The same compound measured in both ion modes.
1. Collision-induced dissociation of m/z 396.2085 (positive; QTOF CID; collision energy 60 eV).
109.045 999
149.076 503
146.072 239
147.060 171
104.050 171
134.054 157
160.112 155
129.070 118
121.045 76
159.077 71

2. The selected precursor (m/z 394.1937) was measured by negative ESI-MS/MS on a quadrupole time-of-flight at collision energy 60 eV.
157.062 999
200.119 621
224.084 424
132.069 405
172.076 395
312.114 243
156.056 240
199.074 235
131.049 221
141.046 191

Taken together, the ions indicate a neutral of 395.2012 from 396.2085 as [M+H]+, 395.2010 from 394.1937 as [M-H]-.
Q: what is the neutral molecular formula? C23H26FN3O2
Key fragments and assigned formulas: from the [M-H]- precursor, 200.119 C12H14N3-, 172.076 C11H10NO-, 156.056 C9H6N3-, 132.069 C8H8N2-, 131.049 C9H7O-
SMILES: NC(=O)c1cc(N2CCCCC2)ccc1NC(=O)C1(Cc2ccccc2F)CC1
